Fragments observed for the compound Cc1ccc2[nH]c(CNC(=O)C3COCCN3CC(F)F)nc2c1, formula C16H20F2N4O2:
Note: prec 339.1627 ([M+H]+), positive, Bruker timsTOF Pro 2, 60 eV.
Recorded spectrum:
65.021	3	C2H3F2+
74.041	17	C3H5FN+
85.053	5
91.055	3
92.031	23	C3H4F2N+
94.047	54	C3H6F2N+
106.047	4	C4H6F2N+
118.066	10
120.063	69	C5H8F2N+
122.078	64	C5H10F2N+
132.063	8	C6H8F2N+
133.077	4
145.077	32	C6H10FN2O+
150.073	100	C6H10F2NO+
160.087	4	C9H10N3+
Ion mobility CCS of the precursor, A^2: 178.4
